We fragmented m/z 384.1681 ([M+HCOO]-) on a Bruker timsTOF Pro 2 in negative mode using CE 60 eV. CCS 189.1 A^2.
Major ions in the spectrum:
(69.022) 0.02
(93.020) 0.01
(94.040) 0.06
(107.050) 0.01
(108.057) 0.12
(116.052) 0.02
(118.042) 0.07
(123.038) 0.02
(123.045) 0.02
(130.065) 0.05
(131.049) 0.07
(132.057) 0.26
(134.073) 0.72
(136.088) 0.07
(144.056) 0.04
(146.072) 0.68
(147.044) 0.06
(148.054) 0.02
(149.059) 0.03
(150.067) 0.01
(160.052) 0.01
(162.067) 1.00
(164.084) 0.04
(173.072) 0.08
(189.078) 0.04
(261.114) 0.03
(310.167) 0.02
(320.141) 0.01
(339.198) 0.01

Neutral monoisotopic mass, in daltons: 339.1695. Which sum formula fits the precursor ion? C19H22N5O4-. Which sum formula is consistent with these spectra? C18H21N5O2. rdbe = 11. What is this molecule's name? N-{[(1S,2S,4R)-2-hydroxy-4-(4H-1,2,4-triazol-3-yl)cyclopentyl]methyl}-1-methyl-1H-indole-3-carboxamide. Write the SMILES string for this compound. Cn1cc(C(=O)NCC2CC(c3nnc[nH]3)CC2O)c2ccccc21.
